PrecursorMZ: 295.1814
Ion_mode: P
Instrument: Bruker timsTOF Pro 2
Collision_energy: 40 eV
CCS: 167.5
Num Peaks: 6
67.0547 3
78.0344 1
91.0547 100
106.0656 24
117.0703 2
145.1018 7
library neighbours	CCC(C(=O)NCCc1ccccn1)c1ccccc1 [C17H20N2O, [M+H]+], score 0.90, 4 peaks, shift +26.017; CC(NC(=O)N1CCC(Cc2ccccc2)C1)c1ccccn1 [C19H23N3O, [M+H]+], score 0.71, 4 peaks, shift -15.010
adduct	[M+H]+
neutral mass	294.1732
formula	C19H22N2O
precursor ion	C19H23N2O+
fragments	145.1018 C11H13+; 106.0656 C7H8N+; 91.0547 C7H7+; 67.0547 C5H7+
diagnostic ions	91.0547 = benzyl/tropylium
groups	amide; benzene ring; pyridine
smiles	O=C(NCCc1ccccn1)C1(Cc2ccccc2)CCC1
name	1-benzyl-N-[2-(pyridin-2-yl)ethyl]cyclobutane-1-carboxamide
